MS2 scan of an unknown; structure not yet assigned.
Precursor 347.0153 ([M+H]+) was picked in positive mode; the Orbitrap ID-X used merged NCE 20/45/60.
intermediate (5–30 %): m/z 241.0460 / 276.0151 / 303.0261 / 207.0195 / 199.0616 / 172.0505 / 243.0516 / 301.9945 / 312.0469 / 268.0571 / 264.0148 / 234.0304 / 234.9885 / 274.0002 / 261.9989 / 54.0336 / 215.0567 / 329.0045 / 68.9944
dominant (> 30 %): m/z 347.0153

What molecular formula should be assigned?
C12H6ClF3N4O3
Translate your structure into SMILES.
O=C(O)c1cnn(-c2nc3cc(OC(F)(F)F)c(Cl)cc3[nH]2)c1
